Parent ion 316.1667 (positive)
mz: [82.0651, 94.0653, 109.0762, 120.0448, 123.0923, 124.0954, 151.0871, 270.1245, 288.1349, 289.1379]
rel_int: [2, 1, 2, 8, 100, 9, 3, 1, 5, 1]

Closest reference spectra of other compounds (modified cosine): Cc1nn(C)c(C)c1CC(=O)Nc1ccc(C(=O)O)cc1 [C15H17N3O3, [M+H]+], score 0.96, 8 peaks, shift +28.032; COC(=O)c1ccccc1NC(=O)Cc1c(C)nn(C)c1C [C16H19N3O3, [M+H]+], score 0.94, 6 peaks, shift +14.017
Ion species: [M+H]+
Neutral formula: C17H21N3O3
Identify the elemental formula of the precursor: C17H22N3O3+
Can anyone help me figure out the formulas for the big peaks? 288.1349 C15H18N3O3+; 123.0923 C7H11N2+; 120.0448 C7H6NO+
NEUTRAL_LOSSES: C2H4 (ethylene) to 288.1349
What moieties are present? ester; amide; benzene ring; pyrazole
Structure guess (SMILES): CCOC(=O)c1ccc(NC(=O)Cc2c(C)nn(C)c2C)cc1
Give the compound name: ethyl 4-[2-(1,3,5-trimethyl-1H-pyrazol-4-yl)acetamido]benzoate
Which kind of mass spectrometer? Bruker timsTOF Pro 2
Collision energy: 40 eV
CCS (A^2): 188.6
